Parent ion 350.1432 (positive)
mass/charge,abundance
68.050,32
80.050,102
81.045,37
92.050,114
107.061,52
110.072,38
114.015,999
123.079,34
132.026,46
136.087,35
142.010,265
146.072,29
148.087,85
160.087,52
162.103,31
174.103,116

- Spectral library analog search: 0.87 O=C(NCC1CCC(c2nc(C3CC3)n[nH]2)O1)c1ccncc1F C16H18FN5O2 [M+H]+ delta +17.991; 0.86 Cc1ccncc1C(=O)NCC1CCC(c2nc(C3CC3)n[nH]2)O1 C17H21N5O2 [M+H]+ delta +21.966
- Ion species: [M+H]+
- Candidate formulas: C13H26F3NO2S2 (+0.6 ppm), C13H18F3N5O3 (-0.7 ppm), C16H17F2N5O2 (+2.6 ppm), C13H23F4NO3S (+7.0 ppm); 62 CHNOPSFCl formulas within 10 ppm
- Predicted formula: C16H17F2N5O2
- Double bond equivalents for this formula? 10
- Resolved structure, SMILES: C1CC(c2nc(C3CC3)n[nH]2)OC1CNC(=O)c1ncc(F)cc1F
- Which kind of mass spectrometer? Bruker timsTOF Pro 2
- Energy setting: 60 eV
- Collision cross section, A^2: 176.9
